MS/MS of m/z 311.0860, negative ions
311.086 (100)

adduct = [M-H]-
neutral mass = 312.0932
candidate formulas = C17H16N2O2S (+0.1 ppm), C9H18ClFN6OS (-0.8 ppm), C12H19F2O5P (-1.7 ppm), C9H20N4O4S2 (+2.2 ppm); 26 CHNOPSFCl formulas within 5 ppm
formula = C17H16N2O2S
rdbe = 11
instrument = Orbitrap ID-X
collision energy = NCE 20%
